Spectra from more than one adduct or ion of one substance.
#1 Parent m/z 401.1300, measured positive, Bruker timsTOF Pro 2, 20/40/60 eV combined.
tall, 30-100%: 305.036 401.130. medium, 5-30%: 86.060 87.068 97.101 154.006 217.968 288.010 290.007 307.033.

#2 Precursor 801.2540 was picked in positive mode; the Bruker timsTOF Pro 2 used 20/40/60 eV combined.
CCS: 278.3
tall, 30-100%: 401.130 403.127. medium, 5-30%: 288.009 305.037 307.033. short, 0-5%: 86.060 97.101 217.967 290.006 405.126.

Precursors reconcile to 400.1227 from 401.1300 as [M+H]+; 400.1234 from 801.2540 as [2M+H]+.
{"formula": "C18H25ClN2O4S", "fragments": "from the [M+H]+ precursor, 305.036 C11H14ClN2O4S+, 288.010 C11H11ClNO4S+, 154.006 C7H5ClNO+, 97.101 C7H13+, 86.060 C4H8NO+", "smiles": "CC1CCCCC1NC(=O)c1cc(S(=O)(=O)N2CCOCC2)ccc1Cl"}
